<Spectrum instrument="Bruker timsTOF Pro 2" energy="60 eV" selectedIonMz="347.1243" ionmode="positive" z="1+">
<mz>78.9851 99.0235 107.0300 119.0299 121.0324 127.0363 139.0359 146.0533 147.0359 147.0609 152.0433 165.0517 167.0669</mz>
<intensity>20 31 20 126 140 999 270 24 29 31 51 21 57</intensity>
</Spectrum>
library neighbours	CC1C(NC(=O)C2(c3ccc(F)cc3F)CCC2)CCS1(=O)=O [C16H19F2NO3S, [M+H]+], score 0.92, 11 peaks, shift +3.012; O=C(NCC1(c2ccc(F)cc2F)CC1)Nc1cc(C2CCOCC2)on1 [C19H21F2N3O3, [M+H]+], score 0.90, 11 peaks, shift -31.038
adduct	[M+H]+
candidate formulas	C10H24ClFN6S2 (-1.8 ppm), C15H20F2N2O3S (+2.2 ppm), C13H25F2O4PS (-2.6 ppm), C9H23ClN6O4S (-5.7 ppm), C15H17F3N2O4 (+8.6 ppm); 90 CHNOPSFCl formulas within 10 ppm
formula	C15H20F2N2O3S
precursor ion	C15H21F2N2O3S+
fragments	167.0669 C10H9F2+; 152.0433 C9H6F2+; 147.0609 C10H8F+; 139.0359 C8H5F2+; 127.0363 C7H5F2+; 121.0324 C4H9O2S+
smiles	CS(=O)(=O)CCCNC(=O)NC1(c2ccc(F)cc2F)CCC1
